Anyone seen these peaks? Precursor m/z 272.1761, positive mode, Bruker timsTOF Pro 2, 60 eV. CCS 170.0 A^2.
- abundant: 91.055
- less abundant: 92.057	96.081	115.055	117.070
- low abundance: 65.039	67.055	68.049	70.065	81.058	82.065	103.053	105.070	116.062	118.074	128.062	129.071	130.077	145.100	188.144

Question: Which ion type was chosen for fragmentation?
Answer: [M+H]+
Question: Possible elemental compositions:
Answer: C8H23ClFN7 (+0.3 ppm), C16H21N3O (+1.3 ppm), C11H21F4N3 (+6.1 ppm); 8 CHNOPSFCl formulas within 10 ppm
Question: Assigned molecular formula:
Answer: C16H21N3O
Question: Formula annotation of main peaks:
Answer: 130.077 C10H10+; 129.071 C10H9+; 117.070 C9H9+; 115.055 C9H7+; 105.070 C8H9+; 96.081 C6H10N+; 91.055 C7H7+; 70.065 C4H8N+
Question: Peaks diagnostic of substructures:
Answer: 91.055 = benzyl/tropylium
Question: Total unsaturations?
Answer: 8
Question: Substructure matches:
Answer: tertiary amine, benzene ring, piperidine
Question: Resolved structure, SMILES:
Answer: C1CC(Cc2ccccc2)CCN1Cc1nnc(C)o1
